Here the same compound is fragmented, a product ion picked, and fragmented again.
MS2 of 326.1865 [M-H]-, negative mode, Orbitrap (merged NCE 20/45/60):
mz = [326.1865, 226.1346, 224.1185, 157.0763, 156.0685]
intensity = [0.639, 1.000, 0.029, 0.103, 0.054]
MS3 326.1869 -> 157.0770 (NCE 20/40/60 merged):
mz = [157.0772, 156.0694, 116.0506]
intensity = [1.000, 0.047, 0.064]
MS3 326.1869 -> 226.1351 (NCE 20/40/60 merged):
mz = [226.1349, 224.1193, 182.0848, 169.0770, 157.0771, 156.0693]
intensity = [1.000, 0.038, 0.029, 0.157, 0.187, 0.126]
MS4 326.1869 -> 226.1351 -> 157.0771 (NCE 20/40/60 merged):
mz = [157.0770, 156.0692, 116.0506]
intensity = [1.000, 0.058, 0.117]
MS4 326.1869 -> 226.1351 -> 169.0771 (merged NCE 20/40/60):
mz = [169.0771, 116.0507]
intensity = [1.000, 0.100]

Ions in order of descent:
C19H24N3O2- -(C9H15NO2)-> C10H9N2-
C19H24N3O2- -(C5H8O2)-> C14H16N3- -(C4H7N)-> C10H9N2-
C19H24N3O2- -(C5H8O2)-> C14H16N3- -(C3H7N)-> C11H9N2-
Formula	C19H25N3O2
Smiles	CC(C)(C)OC(=O)N1CCCC(c2ncc(-c3ccccc3)[nH]2)C1
